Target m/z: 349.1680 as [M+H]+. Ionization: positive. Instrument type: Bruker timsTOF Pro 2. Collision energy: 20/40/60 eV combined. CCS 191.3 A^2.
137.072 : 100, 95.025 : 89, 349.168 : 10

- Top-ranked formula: C17H21FN4O3
- Calculated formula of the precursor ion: C17H22FN4O3+
- rdbe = 9
- Which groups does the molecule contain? amide, benzene ring, pyrazole, aryl fluoride
- Translate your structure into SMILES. CC(C)n1ccc(C(=O)Nc2ccc(OCC(=O)N(C)C)cc2F)n1
